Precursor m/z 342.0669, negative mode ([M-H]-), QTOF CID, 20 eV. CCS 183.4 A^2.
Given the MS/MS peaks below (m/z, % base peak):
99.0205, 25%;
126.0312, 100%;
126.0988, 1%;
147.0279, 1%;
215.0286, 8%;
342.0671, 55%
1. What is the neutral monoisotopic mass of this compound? 343.0739
2. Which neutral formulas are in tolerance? C15H13N5O3S (+0.8 ppm), C9H19Cl2N7OS (-2.1 ppm), C17H11F2N3O3 (-7.8 ppm); 93 CHNOPSFCl formulas within 10 ppm
3. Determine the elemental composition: C15H13N5O3S
4. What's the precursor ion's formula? C15H12N5O3S-
5. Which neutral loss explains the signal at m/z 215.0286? C4H5N3O2
6. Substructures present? amide, nitro, benzene ring, pyrazole, thiazole
7. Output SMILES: Cn1ncc([N+](=O)[O-])c1C(=O)Nc1nc(Cc2ccccc2)cs1
8. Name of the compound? N-(4-benzyl-1,3-thiazol-2-yl)-1-methyl-4-nitro-1H-pyrazole-5-carboxamide
